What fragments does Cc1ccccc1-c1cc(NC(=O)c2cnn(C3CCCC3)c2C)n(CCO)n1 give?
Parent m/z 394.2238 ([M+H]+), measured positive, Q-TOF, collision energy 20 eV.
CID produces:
dominant (>30%) | 394.2244 [C22H28N5O2+]	177.1034 [C10H13N2O+]
intermediate (5-30%) | 221.1293	109.0404 [C5H5N2O+]
Ion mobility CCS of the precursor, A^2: 204.3
